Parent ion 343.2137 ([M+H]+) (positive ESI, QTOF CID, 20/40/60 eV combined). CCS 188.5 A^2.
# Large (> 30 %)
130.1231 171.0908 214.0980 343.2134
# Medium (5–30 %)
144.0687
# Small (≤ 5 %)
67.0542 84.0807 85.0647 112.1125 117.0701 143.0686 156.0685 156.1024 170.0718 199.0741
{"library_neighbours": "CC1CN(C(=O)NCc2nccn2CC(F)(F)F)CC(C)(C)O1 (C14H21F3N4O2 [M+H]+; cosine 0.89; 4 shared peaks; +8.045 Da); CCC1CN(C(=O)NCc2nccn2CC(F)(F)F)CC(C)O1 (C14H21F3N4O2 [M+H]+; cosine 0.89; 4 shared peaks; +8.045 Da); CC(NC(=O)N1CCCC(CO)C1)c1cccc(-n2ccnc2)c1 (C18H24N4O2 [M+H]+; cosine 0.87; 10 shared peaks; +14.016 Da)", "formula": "C19H26N4O2", "fragments": "214.0980 C12H12N3O+; 171.0908 C11H11N2+; 170.0718 C10H8N3+; 156.0685 C10H8N2+; 144.0687 C9H8N2+; 130.1231 C7H16NO+; 85.0647 C5H9O+", "name": "3-ethyl-1-{1-[3-(1H-imidazol-1-yl)phenyl]ethyl}-3-[(oxolan-2-yl)methyl]urea", "smiles": "CCN(CC1CCCO1)C(=O)NC(C)c1cccc(-n2ccnc2)c1"}
